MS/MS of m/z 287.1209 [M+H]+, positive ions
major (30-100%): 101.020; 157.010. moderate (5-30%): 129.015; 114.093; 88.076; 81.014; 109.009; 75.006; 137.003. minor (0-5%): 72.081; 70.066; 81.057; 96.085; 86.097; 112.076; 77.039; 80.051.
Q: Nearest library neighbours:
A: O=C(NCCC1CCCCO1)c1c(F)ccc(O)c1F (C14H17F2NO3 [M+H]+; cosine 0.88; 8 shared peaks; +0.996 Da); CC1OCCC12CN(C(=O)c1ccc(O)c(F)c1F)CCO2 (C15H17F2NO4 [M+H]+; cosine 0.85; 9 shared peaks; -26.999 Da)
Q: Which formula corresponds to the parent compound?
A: C13H16F2N2O3
Q: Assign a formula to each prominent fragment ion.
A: 157.010 C7H3F2O2+; 137.003 C7H2FO2+; 129.015 C6H3F2O+; 101.020 C5H3F2+; 88.076 C4H10NO+; 81.057 C5H7N+; 72.081 C4H10N+; 70.066 C4H8N+
Q: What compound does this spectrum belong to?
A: 3,6-difluoro-2-methoxy-N-[(morpholin-2-yl)methyl]benzamide
Q: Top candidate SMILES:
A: COc1c(F)ccc(F)c1C(=O)NCC1CNCCO1
Q: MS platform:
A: Bruker timsTOF Pro 2
Q: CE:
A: 60 eV
